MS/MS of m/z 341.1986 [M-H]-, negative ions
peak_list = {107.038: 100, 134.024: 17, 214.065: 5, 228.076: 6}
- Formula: C19H26N4O2
- Best-matching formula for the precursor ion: C19H25N4O2-
- Assign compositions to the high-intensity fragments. 228.076 C12H10N3O2-, 134.024 C7H4NO2-
- Please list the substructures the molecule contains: amide; tertiary amine; benzene ring; pyrrolidine; pyrazole
- Can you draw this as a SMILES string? CCn1cc(C(=O)Nc2ccc(OCCN3CCC(C)C3)cc2)cn1
- MS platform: Bruker timsTOF Pro 2
- Collision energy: 60 eV
- Collision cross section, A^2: 203.9
